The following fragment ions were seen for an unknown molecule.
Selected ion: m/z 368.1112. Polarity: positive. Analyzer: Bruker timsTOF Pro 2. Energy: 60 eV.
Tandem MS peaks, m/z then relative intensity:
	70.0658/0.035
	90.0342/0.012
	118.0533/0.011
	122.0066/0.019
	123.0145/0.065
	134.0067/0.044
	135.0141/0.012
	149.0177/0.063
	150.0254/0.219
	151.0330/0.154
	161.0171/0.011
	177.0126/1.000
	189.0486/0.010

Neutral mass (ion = [M+H]+): 368.1112 - 1.0073 = 367.1039 Da.
Accurate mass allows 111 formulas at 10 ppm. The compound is C16H21N3O3S2 (+4.1 ppm, 8 rings plus double bonds).
How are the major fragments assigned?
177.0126 C8H5N2OS+, loss of C8H17NO2S
151.0330 C7H7N2S+, loss of C9H15NO3S
150.0254 C7H6N2S+, loss of C9H16NO3S
149.0177 C7H5N2S+, loss of C9H17NO3S
123.0145 C6H5NS+, loss of C10H17N2O3S
Assign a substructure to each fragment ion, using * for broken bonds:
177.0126 *C(=O)Nc1ccc2ncsc2c1
151.0330 *Nc1ccc2ncsc2c1
150.0254 *Nc1ccc2ncsc2c1
149.0177 *Nc1ccc2ncsc2c1
All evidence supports C16H21N3O3S2 with the connectivity c1cc2ncsc2cc1NC(=O)C1CCCN1S(=O)(=O)CCCC.
